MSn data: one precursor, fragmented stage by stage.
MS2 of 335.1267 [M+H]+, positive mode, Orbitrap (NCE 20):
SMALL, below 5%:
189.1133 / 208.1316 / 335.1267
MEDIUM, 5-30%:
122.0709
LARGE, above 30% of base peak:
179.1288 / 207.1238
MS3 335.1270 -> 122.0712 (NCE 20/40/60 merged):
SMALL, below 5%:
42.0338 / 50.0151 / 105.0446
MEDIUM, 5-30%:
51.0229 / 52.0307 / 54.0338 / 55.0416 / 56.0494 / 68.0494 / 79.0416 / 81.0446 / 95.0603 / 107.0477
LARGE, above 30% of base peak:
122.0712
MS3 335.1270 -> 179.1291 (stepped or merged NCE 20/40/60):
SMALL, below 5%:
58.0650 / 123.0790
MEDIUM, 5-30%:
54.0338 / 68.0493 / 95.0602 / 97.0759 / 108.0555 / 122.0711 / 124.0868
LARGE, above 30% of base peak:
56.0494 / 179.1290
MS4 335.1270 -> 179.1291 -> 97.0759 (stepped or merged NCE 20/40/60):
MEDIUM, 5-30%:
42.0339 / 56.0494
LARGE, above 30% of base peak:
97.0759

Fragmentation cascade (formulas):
C16H20ClN4O2+ -(C10H12ClNO2)-> C6H8N3+
C16H20ClN4O2+ -(C7H5ClO2)-> C9H15N4+ -(C4H6N2)-> C5H9N2+
1. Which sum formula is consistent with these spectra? C16H19ClN4O2
2. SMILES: c1cc(Cl)ccc1OC(C)(C)C(=O)NN=Cc1cnn(C)c1C
